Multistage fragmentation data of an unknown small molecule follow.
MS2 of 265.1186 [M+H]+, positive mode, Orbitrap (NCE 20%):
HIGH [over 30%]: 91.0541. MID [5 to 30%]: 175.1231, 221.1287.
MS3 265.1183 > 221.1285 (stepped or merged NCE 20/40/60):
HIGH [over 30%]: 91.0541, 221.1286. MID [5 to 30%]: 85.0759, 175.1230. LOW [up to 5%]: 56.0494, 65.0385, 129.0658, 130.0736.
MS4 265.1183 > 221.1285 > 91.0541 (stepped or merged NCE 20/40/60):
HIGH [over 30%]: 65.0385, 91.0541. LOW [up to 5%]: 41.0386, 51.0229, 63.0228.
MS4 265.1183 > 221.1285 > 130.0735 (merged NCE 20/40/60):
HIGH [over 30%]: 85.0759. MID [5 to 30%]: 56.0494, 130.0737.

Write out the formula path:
C13H17N2O4+ -(CO2)-> C12H17N2O2+ -(C5H10N2O2)-> C7H7+
C13H17N2O4+ -(CO2)-> C12H17N2O2+ -(C7H7)-> C5H10N2O2+
formula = C13H16N2O4
smiles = O=C(O)C1CCCN(C(=O)OCc2ccccc2)N1
